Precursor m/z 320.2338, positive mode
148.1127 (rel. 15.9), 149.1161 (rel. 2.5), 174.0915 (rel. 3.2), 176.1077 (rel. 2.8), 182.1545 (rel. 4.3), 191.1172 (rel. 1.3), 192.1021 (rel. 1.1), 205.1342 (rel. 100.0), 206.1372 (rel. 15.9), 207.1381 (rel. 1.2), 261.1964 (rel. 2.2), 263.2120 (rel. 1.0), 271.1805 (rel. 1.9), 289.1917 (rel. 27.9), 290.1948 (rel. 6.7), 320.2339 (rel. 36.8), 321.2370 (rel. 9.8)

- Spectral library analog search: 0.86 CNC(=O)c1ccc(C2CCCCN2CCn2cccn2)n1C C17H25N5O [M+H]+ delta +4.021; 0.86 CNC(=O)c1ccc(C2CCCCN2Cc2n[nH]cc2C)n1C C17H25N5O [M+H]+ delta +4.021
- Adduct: [M+H]+
- Theoretical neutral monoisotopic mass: 319.2260
- Which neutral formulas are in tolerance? C18H29N3O2 (+1.7 ppm), C17H34ClNO2 (-4.0 ppm), C13H30ClN7 (+4.4 ppm); 10 CHNOPSFCl formulas within 10 ppm
- Which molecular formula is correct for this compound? C18H29N3O2
- Precursor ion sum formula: C18H30N3O2+
- Substructure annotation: amide; tertiary amine; piperidine
- Structure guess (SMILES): CNC(=O)c1ccc(C2CCCCN2CC2CCCCO2)n1C
- Which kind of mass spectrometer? Bruker timsTOF Pro 2
- Collision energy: 20 eV
- Collision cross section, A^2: 176.5
